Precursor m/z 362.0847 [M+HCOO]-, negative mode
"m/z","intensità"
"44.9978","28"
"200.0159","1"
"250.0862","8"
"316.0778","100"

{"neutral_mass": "317.0863", "formula": "C17H13F2NO3", "precursor_ion": "C18H14F2NO5-", "groups": "amide; benzene ring", "smiles": "O=C(NC1Cc2ccccc2C1)c1ccc2c(c1)OC(F)(F)O2", "instrument": "Orbitrap ID-X", "collision_energy": "NCE 20%"}
